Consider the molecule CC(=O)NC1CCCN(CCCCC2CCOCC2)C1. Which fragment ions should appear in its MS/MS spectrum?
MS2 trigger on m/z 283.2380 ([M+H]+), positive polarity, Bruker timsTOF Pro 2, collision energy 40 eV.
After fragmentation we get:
81.071 (3, C6H9+), 84.082 (53, C5H10N+), 98.097 (23, C6H12N+), 126.092 (34, C7H12NO+), 196.171 (6, C12H22NO+), 224.202 (100, C14H26NO+), 283.238 (3, C16H31N2O2+)
